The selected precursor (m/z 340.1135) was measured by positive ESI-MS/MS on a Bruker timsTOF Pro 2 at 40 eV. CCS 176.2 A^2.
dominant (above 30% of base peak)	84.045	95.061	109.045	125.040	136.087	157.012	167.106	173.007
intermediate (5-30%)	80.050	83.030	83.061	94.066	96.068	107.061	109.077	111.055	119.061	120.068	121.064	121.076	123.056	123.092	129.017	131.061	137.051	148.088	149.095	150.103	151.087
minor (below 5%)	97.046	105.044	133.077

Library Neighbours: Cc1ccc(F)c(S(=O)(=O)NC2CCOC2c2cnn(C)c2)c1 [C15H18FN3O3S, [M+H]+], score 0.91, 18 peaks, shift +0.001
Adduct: [M+H]+
Neutral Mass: 339.1053
Candidate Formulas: C11H21ClF3NO5 (+0.6 ppm), C15H18FN3O3S (+2.8 ppm), C11H22F4NO2PS (+5.1 ppm), C23H17NS (-5.7 ppm), C8H18F4N5O3P (-6.2 ppm); 75 CHNOPSFCl formulas within 10 ppm
Formula: C15H18FN3O3S
Fragments: 173.007 C7H6FO2S+, 157.012 C7H6FOS+, 136.087 C7H10N3+, 109.045 C7H6F+, 95.061 C5H7N2+
Rdbe: 8
Smiles: Cc1ccc(S(=O)(=O)NC2CCOC2c2cnn(C)c2)c(F)c1
